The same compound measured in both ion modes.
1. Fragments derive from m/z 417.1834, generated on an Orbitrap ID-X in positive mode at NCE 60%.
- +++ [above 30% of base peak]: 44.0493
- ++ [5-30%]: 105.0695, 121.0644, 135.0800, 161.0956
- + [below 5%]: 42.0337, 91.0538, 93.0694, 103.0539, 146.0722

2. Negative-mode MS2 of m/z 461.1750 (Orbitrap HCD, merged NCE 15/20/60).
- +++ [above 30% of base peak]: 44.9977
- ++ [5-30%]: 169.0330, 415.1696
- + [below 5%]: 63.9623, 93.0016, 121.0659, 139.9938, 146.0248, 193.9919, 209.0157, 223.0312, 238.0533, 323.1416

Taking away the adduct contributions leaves 416.1761 from 417.1834 as [M+H]+; 416.1768 from 461.1750 as [M+HCOO]-.
{"formula": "C22H28N2O4S", "fragments": "from the [M+H]+ precursor, 161.0956 C11H13O+; 135.0800 C9H11O+; 121.0644 C8H9O+; 105.0695 C8H9+; 44.0493 C2H6N+", "smiles": "O=S(=O)(CC)c1ccc(C(C)NC(=O)N2CCCc3cc(OC)ccc3C2)cc1"}
